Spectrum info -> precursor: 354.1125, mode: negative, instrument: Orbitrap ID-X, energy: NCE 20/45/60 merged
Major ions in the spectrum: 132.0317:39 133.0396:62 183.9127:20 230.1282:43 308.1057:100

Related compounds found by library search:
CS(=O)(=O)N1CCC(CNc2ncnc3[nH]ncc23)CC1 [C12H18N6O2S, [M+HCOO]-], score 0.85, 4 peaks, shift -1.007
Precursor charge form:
[M+HCOO]-
Possible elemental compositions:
C14H19N3O3S (-1.3 ppm), C22H15NO (-3.5 ppm), C16H20ClNO3 (+3.6 ppm), C14H22ClF2NS (+4.3 ppm); 18 CHNOPSFCl formulas within 5 ppm
Determine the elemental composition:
C14H19N3O3S
In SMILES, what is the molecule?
C1(CNc2nc3ccccc3o2)CCN(S(C)(=O)=O)CC1
